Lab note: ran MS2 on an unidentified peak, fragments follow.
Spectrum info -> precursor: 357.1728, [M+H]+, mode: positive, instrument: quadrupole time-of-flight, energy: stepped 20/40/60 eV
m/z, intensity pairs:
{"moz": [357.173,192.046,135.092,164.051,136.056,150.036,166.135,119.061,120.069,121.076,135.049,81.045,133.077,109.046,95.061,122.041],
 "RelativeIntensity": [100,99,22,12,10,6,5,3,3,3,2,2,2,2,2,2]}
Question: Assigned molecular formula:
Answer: C19H21FN4O2
Question: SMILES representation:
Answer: CN(CC1CCc2nccn2C1)C(=O)c1cc2c(cc1F)NC(=O)CC2
